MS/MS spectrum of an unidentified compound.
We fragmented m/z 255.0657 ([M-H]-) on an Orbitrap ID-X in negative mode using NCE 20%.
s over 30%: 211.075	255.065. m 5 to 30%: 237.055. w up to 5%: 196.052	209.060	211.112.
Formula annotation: C15H12O4. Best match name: Hydrangenol. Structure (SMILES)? O=C1OC(c2ccc(O)cc2)Cc2cccc(O)c21.
